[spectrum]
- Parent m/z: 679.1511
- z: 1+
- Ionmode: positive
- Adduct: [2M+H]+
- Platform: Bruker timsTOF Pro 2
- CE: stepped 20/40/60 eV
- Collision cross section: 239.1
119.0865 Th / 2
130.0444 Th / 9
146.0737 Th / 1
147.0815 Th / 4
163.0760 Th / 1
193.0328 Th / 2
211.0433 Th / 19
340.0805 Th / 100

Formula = C14H17N3O3S2
Smiles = C1c2cccc(S(=O)(=O)Nc3nnc(CC)s3)c2OC1(C)C
